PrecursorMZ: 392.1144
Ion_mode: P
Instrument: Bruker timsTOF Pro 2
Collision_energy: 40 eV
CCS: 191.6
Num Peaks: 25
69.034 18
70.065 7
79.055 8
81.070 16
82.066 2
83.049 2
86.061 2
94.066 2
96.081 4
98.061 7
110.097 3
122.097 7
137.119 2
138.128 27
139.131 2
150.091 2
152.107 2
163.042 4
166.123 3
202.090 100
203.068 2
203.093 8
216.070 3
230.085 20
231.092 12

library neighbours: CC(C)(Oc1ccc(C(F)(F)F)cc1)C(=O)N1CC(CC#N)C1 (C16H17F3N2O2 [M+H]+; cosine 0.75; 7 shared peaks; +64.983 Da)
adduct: [M+H]+
neutral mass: 391.1065
formula: C17H20F3NO4S
fragments: 231.092 C10H17NO3S+, 230.085 C10H16NO3S+, 202.090 C9H16NO2S+, 138.128 C9H16N+, 122.097 C8H12N+, 98.061 C5H8NO+, 81.070 C6H9+, 69.034 C4H5O+
smiles: CC(C)(Oc1ccc(C(F)(F)F)cc1)C(=O)N1CC(C2CS(=O)(=O)C2)C1
name: 3-(1-{2-methyl-2-[4-(trifluoromethyl)phenoxy]propanoyl}azetidin-3-yl)-1lambda6-thietane-1,1-dione
